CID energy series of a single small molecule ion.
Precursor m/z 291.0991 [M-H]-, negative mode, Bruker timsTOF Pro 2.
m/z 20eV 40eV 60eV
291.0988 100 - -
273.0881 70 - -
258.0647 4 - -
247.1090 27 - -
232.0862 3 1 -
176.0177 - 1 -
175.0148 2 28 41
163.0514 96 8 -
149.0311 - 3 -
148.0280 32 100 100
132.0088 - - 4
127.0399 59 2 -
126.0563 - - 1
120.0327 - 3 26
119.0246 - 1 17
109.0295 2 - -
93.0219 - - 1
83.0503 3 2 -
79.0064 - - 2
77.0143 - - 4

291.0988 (C14H15N2O5-) dominates at low energy and 148.0280 (C7H4N2O2-) at high energy.
Question: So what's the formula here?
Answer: C14H16N2O5
Question: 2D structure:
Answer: Cn1c(=O)oc2cc(NC(=O)CC(C)(C)C(=O)O)ccc21
